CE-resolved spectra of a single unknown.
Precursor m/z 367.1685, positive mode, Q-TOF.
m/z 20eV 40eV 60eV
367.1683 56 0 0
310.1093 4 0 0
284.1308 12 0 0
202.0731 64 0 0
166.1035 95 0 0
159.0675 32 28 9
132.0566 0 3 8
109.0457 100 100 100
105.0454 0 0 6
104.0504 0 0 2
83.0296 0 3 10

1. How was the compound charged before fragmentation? [M+H]+
2. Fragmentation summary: 202.0731 C9H8N5O+, 166.1035 C10H13FN+, 109.0457 C7H6F+
3. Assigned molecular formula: C19H19FN6O
4. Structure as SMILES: O=C(NCc1cccnc1-n1cncn1)N(Cc1ccc(F)cc1)C1CC1
